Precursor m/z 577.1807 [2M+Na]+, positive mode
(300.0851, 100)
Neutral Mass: 277.0950
Formula: C14H15NO5
Instrument: Bruker timsTOF Pro 2
Collision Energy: 20/40/60 eV combined
Ccs: 213.9
